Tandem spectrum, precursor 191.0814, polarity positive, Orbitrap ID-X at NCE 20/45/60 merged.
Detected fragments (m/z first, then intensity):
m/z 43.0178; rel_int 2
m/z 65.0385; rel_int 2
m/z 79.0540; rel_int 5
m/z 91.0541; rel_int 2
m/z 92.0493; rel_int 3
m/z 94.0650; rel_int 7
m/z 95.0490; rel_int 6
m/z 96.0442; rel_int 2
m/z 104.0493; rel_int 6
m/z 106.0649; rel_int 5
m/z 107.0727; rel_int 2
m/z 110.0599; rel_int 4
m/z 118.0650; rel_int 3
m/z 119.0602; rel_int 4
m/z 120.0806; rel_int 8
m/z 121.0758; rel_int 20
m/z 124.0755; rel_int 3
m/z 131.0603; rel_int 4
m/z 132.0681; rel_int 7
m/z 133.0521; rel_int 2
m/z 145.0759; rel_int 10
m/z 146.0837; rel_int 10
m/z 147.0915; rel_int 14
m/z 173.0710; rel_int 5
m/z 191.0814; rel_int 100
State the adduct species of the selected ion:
[M+H]+
Molecular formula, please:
C10H10N2O2
2D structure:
C(=O)(O)c1c(C)nn2c(C)cccc12
